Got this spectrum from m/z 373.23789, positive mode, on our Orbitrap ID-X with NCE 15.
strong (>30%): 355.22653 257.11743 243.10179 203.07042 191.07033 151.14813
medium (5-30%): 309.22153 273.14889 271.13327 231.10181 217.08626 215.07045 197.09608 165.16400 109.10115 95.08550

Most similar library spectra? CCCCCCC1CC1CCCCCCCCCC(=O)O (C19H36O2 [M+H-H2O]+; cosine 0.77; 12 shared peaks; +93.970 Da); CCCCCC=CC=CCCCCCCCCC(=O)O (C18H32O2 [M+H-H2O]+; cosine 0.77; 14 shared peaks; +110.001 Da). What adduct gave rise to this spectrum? [M+H-H2O]+. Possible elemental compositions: C24H38S2 (-0.8 ppm), C23H34O5 (+1.4 ppm), C18H35ClN4O3 (+3.6 ppm), C21H31FN4O2 (-4.9 ppm); 20 CHNOPSFCl formulas within 5 ppm. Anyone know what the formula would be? C23H34O5. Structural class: Phenoxyacetic acid derivatives. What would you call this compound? Treprostinil. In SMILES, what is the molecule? CCCCCC(O)CCC1C(O)CC2Cc3c(cccc3OCC(=O)O)CC21.
